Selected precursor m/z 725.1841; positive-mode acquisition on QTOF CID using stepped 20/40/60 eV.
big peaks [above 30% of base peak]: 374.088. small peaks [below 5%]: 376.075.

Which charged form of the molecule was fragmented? [2M+Na]+
Which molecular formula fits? C12H16F3N5O2S
